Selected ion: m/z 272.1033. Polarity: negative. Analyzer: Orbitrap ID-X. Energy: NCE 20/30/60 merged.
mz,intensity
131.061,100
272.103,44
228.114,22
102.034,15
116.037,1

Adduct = [M-H]-
Formula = C14H15N3O3
Smiles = Cn1nc(C(=O)N2CCC(C(=O)O)C2)c2ccccc21
